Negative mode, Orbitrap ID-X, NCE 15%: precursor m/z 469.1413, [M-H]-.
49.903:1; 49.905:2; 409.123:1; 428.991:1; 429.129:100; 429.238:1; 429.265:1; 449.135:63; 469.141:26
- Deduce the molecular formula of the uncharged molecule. C23H21F3N6S
- Note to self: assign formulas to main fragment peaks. 449.135 C23H19F2N6S-; 429.129 C23H18FN6S-
- Class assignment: Thienopyrimidines
- Identify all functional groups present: tertiary amine, nitrile, benzene ring, indole, piperidine, thiophene, pyrimidine
- Which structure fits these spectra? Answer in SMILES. N#Cc1cc2cc(CN3CCC(Nc4ncnc5sc(CC(F)(F)F)cc45)CC3)ccc2[nH]1
